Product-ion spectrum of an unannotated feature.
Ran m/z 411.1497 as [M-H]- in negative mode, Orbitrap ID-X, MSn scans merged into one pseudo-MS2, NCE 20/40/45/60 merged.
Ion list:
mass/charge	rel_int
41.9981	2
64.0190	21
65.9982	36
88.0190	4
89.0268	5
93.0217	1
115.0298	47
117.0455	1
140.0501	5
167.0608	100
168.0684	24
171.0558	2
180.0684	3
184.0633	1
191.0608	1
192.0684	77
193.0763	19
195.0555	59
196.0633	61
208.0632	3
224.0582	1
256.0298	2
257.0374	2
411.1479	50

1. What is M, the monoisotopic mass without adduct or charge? 412.1569
2. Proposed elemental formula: C21H24N4O3S
3. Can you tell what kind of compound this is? Phenylbenzimidazoles
4. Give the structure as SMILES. C(C(=O)NC1CCCC1)N(C)S(=O)(=O)c1ccc2nc(-c3ccccc3)[nH]c2c1
5. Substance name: N-CYCLOPENTYL-2-(N-METHYL2-PHENYL-1H-1,3-BENZODIAZOLE-5-SULFONAMIDO)ACETAMIDE
